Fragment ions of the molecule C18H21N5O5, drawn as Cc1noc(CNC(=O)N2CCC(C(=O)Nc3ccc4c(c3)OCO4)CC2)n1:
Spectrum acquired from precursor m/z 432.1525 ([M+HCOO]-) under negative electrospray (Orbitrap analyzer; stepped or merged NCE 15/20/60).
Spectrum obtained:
44.9977  80
107.0372  174
108.0450  128
118.0294  29
134.0243  189
136.0398  59
201.1028  94
217.0977  55
218.1054  115
219.1133  353
247.1084  1000
386.1467  443
